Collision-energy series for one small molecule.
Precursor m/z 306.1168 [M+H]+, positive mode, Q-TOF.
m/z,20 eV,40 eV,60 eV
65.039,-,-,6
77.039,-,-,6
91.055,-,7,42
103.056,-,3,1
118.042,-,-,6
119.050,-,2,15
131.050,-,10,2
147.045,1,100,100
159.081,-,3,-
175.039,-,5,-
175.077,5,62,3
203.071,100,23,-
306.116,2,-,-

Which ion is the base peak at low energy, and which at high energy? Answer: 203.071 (C12H11O3+) and 147.045 (C9H7O2+), respectively.
Assign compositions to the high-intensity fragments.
203.071 C12H11O3+; 175.077 C11H11O2+; 147.045 C9H7O2+; 119.050 C8H7O+; 91.055 C7H7+
Formula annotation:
C16H19NO3S
Structural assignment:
CCOc1ccc2c(c1)C=C(C(=O)N1CCSCC1)CO2
Assigned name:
4-(6-ethoxy-2H-chromene-3-carbonyl)thiomorpholine
